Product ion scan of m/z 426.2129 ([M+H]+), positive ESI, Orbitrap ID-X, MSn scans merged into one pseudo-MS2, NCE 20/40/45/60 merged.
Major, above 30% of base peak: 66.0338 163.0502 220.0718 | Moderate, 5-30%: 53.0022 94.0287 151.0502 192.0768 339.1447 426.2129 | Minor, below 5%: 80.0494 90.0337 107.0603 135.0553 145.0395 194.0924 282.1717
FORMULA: C22H27N5O4
SMILES: C(Cc1ccc(NC(=O)c2cc3c(=O)n(C)c(=O)n(C)c3n2C)cc1)N1CCOCC1
